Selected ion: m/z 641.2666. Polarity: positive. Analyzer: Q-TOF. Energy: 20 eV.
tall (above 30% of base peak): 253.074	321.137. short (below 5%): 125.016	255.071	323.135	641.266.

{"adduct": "[2M+H]+", "neutral_mass": "320.1292", "formula": "C17H21ClN2O2", "fragments": "321.137 C17H22ClN2O2+, 253.074 C12H14ClN2O2+", "groups": "amide, lactam, benzene ring, aryl chloride, prenyl", "smiles": "c1cc(Cl)ccc1CN(CC=C(C)C)C(=O)C1CCC(=O)N1"}
